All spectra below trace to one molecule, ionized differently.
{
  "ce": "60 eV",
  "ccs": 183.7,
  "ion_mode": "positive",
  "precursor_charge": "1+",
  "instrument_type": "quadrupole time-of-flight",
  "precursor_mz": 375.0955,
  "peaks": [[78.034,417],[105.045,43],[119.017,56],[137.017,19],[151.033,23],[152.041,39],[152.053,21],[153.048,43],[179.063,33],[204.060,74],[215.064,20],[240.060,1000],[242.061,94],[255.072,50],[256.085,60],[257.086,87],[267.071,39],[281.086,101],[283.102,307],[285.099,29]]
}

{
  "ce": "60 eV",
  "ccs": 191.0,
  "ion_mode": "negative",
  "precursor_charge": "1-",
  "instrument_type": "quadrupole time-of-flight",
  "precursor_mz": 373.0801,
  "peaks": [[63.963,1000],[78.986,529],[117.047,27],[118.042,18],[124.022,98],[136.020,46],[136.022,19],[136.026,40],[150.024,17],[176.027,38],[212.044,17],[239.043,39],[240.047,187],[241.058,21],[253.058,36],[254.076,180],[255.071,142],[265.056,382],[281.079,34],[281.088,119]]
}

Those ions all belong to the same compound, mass 374.0882 from 375.0955 as [M+H]+; 374.0874 from 373.0801 as [M-H]-.
1. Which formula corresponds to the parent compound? C17H18N4O2S2
2. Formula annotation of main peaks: from the [M+H]+ precursor, 283.102 C15H15N4S+; 281.086 C15H13N4S+; 257.086 C13H13N4S+; 240.060 C13H10N3S+; 78.034 C5H4N+
3. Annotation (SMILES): Cc1sc2nc(-c3cccnc3)nc(NC3CCS(=O)(=O)C3)c2c1C
